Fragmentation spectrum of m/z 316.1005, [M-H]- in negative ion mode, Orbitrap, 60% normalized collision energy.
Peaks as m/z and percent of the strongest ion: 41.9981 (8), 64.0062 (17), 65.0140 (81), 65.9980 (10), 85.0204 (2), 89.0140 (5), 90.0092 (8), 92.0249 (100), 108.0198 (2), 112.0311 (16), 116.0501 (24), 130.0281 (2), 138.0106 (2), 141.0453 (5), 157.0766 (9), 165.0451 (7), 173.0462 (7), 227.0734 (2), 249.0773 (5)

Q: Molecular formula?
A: C15H13F2N5O
Q: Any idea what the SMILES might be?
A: Cc1nn(-c2ccccc2)cc1C(=O)Nc1cnn(C(F)F)c1
